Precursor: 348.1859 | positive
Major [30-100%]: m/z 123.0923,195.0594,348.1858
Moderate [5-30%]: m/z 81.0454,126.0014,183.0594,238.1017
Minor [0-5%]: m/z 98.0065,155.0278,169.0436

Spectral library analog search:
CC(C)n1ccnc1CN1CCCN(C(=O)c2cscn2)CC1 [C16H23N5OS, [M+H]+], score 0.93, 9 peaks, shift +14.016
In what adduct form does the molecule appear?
[M+H]+
Enter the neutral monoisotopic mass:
347.1780
Based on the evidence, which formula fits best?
C17H25N5OS
What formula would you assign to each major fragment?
238.1017 C11H16N3OS+, 195.0594 C9H11N2OS+, 183.0594 C8H11N2OS+, 126.0014 C5H4NOS+, 123.0923 C7H11N2+, 81.0454 C4H5N2+
Predicted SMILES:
Cc1nc(C(=O)N2CCCN(Cc3nccn3C(C)C)CC2)cs1
Instrument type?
Bruker timsTOF Pro 2
Which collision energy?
20/40/60 eV combined
Collision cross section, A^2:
182.0
